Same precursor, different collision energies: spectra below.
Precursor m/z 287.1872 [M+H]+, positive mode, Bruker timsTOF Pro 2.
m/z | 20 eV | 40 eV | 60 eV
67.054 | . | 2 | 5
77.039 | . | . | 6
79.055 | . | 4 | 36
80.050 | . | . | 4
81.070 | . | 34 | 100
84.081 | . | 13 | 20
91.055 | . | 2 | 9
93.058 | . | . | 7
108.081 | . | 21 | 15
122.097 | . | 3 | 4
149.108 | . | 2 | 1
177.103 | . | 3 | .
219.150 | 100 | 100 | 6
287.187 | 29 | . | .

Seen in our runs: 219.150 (C13H19N2O+) tops the low-energy scan, 81.070 (C6H9+) tops the high-energy scan.
Key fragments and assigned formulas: 219.150 C13H19N2O+; 108.081 C7H10N+; 84.081 C5H10N+; 81.070 C6H9+; 79.055 C6H7+
Formula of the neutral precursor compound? C16H22N4O
Suggested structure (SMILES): N#CC1(C(=O)N2CCCC2Cn2cccn2)CCCCC1
